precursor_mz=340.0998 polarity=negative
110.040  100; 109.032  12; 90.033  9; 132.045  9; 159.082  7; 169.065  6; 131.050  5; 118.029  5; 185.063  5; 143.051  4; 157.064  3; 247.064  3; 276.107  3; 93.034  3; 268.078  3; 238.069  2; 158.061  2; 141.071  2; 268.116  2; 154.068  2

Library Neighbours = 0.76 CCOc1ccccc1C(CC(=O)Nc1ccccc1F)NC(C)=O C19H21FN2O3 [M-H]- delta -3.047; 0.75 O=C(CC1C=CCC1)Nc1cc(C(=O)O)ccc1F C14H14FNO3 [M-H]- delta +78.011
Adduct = [M-H]-
Candidate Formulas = C19H16FNO4 (+2.2 ppm), C11H15N7O6 (-3.8 ppm), C13H18F3NO6 (-4.5 ppm); 73 CHNOPSFCl formulas within 10 ppm
Formula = C19H16FNO4
Smiles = O=C(O)c1ccc(F)c(NC(=O)C2CC23CCOc2ccccc23)c1
Name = 3-{[(3'R,4S)-2,3-dihydrospiro[1-benzopyran-4,1'-cyclopropan]-3'-yl]amido}-4-fluorobenzoic acid
Instrument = Bruker timsTOF Pro 2
Collision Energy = 40 eV
Ccs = 180.2
